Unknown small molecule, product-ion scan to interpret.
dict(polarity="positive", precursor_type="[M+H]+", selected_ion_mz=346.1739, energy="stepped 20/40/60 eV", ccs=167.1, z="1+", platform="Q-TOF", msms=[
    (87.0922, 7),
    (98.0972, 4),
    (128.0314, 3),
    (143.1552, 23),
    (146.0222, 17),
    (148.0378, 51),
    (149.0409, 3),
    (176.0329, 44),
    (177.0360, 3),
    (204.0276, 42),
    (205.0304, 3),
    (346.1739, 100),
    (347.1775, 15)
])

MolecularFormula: C16H22F3N3O2. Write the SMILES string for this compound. CCC1CN(C(=O)Cn2cccc(C(F)(F)F)c2=O)CC1N(C)C. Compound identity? 1-{2-[3-(dimethylamino)-4-ethylpyrrolidin-1-yl]-2-oxoethyl}-3-(trifluoromethyl)-1,2-dihydropyridin-2-one.
